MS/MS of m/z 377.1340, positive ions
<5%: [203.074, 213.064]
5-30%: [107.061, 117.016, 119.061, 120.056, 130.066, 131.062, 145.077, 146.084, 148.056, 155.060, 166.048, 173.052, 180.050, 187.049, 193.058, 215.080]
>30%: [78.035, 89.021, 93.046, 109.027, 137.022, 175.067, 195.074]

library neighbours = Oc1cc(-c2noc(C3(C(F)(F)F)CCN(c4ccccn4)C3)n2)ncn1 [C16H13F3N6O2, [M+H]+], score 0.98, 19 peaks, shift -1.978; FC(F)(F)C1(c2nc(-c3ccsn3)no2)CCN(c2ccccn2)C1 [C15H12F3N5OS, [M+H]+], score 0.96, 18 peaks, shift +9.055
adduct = [M+H]+
candidate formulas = C17H15F3N6O (+2.1 ppm), C19H21F5S (-4.5 ppm), C14H19F3N6OS (-6.9 ppm), C16H17FN6O4 (-7.5 ppm); 129 CHNOPSFCl formulas within 10 ppm
formula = C17H15F3N6O
smiles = Cc1cnc(-c2noc(C3(C(F)(F)F)CCN(c4ccccn4)C3)n2)nc1
name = 5-methyl-2-{5-[1-(pyridin-2-yl)-3-(trifluoromethyl)pyrrolidin-3-yl]-1,2,4-oxadiazol-3-yl}pyrimidine
instrument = Bruker timsTOF Pro 2
collision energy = 60 eV
ccs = 178.8
